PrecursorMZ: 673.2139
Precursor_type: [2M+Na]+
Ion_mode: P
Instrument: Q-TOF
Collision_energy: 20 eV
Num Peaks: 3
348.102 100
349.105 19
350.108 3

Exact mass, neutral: 325.1126. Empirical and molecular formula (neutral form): C16H17F2NO4.
